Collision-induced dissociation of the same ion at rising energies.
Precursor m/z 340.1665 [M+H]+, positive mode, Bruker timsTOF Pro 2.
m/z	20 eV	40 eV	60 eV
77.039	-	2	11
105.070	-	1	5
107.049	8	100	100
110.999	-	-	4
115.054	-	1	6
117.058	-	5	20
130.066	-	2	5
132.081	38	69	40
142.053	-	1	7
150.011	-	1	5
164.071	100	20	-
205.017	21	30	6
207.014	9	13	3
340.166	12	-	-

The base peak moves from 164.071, C9H10NO2+, at the lowest energy to 107.049, C7H7O+, at the highest.
1. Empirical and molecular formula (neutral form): C19H21N3O3
2. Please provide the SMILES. NC(=O)COc1ccc(CNC(=O)CN2CCc3ccccc32)cc1
